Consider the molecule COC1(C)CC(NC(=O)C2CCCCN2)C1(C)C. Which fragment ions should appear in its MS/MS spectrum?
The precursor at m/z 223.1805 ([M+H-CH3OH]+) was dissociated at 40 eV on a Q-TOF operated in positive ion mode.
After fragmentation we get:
strong (>30%): 84.0824 108.0472 175.1249
Ion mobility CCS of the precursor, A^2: 158.9
